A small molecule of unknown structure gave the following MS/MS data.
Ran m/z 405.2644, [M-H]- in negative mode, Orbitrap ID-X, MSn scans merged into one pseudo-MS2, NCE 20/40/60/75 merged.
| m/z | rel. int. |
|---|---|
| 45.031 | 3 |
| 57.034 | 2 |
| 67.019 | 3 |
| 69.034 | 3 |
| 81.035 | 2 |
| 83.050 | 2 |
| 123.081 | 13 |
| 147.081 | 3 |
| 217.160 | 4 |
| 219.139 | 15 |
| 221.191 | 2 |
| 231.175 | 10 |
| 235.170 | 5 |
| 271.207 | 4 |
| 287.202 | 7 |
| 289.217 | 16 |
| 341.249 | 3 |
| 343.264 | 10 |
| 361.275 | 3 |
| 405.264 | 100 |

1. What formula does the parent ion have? C24H37O5-
2. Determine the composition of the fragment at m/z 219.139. C14H19O2-
3. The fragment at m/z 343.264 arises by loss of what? CH2O3
4. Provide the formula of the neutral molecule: C24H38O5
5. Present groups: carboxylic acid, ketone, alcohol, steroid-type tetracycle
6. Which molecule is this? 3alpha,12alpha-Dihydroxy-7-ketocholanic acid
7. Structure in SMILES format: C1C2C(C(=O)CC3CC(O)CCC32C)C2CCC(C(C)CCC(=O)O)C2(C)C1O
